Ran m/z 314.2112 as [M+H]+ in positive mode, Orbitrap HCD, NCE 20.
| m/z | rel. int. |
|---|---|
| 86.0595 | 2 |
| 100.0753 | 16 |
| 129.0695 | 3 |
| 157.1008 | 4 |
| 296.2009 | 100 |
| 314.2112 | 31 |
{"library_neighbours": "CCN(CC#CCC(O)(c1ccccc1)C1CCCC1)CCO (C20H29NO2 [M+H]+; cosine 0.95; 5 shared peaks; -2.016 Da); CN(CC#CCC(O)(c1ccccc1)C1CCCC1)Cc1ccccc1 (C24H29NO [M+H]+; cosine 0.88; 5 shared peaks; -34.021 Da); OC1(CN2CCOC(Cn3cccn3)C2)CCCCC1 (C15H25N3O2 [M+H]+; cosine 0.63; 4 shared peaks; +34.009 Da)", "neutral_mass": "313.2042", "formula": "C20H27NO2", "precursor_ion": "C20H28NO2+", "fragments": "296.2009 C20H26NO+, 157.1008 C12H13+, 100.0753 C5H10NO+", "neutral_losses": "H2O (water) to 296.2009", "diagnostic_ions": "100.0753 = methylene-morpholinium", "rdbe": "8", "smiles": "N1(CC#CCC(O)(c2ccccc2)C2CCCC2)CCOCC1"}
